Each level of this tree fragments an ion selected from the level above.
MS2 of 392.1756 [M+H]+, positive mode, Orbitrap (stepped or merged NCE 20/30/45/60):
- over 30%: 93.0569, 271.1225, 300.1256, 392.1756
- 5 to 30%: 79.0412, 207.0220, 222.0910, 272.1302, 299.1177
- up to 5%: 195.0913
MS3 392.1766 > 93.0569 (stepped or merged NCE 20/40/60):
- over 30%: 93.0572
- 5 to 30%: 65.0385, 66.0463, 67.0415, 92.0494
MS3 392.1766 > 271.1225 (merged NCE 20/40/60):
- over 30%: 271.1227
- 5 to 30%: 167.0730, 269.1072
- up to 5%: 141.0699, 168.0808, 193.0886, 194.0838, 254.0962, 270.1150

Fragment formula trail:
C26H22N3O+ -(C20H15N2O)-> C6H7N+
C26H22N3O+ -(C7H7NO)-> C19H15N2+
What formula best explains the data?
C26H21N3O
Identify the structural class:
Organoheterocyclic compounds / Indoles and derivatives
Any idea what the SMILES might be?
O=C1N(c2ccccc2)c2ccccc2C1(Cc1ccncc1)Cc1ccncc1
Name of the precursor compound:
Linopirdine
